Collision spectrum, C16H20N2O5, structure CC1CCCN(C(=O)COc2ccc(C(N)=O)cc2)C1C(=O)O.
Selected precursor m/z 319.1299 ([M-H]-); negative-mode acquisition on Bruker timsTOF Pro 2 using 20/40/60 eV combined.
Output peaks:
ions = [
    (93.0352, 31, "C6H5O-"),
    (118.0306, 17, "C7H4NO-"),
    (136.0411, 100, "C7H6NO2-"),
    (319.1305, 5, "C16H19N2O5-")
]
